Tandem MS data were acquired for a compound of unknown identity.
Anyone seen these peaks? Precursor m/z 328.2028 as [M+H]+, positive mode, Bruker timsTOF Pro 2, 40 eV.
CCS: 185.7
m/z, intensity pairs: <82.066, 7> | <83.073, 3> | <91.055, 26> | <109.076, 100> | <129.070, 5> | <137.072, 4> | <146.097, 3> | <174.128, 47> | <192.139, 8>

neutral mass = 327.1947
precursor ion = C19H26N3O2+
fragments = 174.128 C12H16N+, 109.076 C6H9N2+, 91.055 C7H7+
formula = C19H25N3O2
rdbe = 9
groups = amide; alcohol; benzene ring; piperidine; pyrazole
smiles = Cc1n[nH]c(C)c1CC(=O)N1CCCC(CO)(c2ccccc2)C1
